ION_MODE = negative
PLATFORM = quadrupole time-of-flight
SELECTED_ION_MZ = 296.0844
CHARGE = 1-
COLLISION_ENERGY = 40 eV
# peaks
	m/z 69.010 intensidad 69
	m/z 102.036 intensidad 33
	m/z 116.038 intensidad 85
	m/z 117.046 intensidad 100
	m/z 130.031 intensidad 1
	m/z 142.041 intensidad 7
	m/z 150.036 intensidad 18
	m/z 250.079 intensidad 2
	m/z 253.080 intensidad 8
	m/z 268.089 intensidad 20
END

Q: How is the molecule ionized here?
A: [M-H]-
Q: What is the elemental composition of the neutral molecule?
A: C16H12FN3O2
Q: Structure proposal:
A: Cc1ccc(F)cc1NC(=O)c1cccc(-c2ncon2)c1
